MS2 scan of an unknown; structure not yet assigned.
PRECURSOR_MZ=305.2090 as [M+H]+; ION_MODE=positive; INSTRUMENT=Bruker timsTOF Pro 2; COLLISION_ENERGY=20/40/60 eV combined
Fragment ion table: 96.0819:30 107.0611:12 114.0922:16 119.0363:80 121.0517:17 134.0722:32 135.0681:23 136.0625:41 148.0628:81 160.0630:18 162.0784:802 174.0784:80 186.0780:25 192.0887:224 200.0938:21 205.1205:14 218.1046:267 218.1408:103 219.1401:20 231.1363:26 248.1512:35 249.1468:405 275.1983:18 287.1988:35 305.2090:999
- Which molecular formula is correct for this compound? C15H24N6O
- Enter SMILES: CN1CCN(c2ncnc3c2cnn3C(C)(C)C)CC1CO
- What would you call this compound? (4-{1-tert-butyl-1H-pyrazolo[3,4-d]pyrimidin-4-yl}-1-methylpiperazin-2-yl)methanol
